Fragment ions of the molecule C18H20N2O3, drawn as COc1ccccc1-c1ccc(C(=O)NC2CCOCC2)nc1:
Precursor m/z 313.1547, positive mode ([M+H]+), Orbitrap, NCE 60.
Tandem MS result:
strong (>30%): 118.041 129.070 156.080 169.052 184.075
medium (5-30%): 43.018 55.054 57.070 67.054 115.054 128.062 157.064 168.057 183.068 202.086
